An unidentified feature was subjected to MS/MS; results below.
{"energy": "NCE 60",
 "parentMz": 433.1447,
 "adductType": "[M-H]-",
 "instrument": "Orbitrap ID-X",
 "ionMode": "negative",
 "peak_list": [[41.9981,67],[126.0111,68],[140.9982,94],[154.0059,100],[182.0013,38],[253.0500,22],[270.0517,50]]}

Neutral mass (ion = [M-H]-): 433.1447 + 1.0073 = 434.1520 Da.
Accurate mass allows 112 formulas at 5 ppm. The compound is C21H24ClFN4O3 (-0.3 ppm, 11 rings plus double bonds).
Can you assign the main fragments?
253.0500 C10H10ClN4O2-, loss of C11H13FO
182.0013 C8H5ClNO2-, loss of C13H18FN3O
41.9981 CNO-, loss of C20H23ClFN3O2; cyanate
These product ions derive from CC1CN(Cc2ccc(F)cc2)CCN1C(=O)COc1ccc(Cl)cc1NC(N)=O, molecular formula C21H24ClFN4O3.
Class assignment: N-phenylureas
